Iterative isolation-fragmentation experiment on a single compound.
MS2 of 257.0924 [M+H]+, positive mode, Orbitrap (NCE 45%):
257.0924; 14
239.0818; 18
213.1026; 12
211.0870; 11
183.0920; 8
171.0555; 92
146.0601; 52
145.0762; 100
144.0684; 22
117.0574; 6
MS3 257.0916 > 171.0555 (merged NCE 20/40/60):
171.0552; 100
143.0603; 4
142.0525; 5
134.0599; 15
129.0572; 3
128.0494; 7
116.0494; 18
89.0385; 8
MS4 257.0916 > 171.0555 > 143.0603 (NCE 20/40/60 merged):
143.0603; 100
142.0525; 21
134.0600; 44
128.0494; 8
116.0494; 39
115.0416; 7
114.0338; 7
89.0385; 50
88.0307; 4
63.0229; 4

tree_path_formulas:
C14H13N2O3+ -(C4H6O2)-> C10H7N2O+ -(CO)-> C9H7N2+
Assigned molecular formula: C14H12N2O3. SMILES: O=C(O)C1CC1C(=O)Nc1ccc2ncccc2c1.
